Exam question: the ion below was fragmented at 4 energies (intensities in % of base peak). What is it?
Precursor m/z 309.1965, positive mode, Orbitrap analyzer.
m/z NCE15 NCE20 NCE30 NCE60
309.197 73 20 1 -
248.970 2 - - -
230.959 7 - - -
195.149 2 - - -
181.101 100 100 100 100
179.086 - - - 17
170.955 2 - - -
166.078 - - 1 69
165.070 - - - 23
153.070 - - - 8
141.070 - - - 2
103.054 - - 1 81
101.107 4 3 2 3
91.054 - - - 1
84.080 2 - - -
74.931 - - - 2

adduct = [M+H]+
formula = C20H24N2O
smiles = CN1CCN(C(=O)C(C)(c2ccccc2)c2ccccc2)CC1
name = 1-(2,2-diphenylpropanoyl)-4-methylpiperazine
